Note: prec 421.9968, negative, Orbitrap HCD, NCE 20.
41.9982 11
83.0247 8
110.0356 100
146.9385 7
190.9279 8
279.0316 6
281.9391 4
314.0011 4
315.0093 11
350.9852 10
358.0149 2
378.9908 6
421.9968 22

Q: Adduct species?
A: [M-H]-
Q: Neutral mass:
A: 423.0057
Q: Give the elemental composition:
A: C17H12Cl3N5O2
Q: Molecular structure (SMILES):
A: NC(=O)c1nnn(Cc2cc(Cl)c(C(=O)c3ccc(Cl)cc3)c(Cl)c2)c1N
Q: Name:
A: Carboxyamidotriazole
